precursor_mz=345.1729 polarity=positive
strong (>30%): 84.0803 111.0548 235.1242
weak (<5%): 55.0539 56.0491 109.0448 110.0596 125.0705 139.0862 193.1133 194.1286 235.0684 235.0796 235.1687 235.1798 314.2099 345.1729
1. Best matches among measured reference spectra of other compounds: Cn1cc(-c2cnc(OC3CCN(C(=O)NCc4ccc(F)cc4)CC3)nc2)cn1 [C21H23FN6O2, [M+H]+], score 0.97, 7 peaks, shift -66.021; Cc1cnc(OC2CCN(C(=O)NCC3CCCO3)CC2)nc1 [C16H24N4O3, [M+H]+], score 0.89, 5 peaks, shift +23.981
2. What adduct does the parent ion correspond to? [M+H]+
3. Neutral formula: C18H21FN4O2
4. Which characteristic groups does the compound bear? urea, benzene ring, piperidine, pyrimidine, aryl fluoride
5. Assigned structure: Cc1nccc(OC2CCN(C(=O)NCc3ccc(F)cc3)CC2)n1
6. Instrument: Orbitrap ID-X
7. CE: 20% (normalized)
